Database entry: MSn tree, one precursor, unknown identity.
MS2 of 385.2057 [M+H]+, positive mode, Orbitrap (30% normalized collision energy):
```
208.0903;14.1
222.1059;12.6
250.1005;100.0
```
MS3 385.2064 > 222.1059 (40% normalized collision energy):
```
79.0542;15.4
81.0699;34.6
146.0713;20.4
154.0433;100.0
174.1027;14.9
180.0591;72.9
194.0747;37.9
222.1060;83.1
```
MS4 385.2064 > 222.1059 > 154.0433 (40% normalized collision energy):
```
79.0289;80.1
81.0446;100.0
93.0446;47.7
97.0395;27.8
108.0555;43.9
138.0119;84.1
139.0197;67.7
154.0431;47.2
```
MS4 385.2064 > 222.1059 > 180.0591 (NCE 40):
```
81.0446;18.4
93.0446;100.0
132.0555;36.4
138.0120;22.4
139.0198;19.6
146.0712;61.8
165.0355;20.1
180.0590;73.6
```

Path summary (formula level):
C21H29N4OS+ -(C10H13NO)-> C11H16N3S+ -(C5H8)-> C6H8N3S+
C21H29N4OS+ -(C10H13NO)-> C11H16N3S+ -(C3H6)-> C8H10N3S+
Q: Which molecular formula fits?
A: C21H28N4OS
Q: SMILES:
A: CCc1cccc(C)c1NC(=O)CSc1nccnc1N1CCCC(C)C1
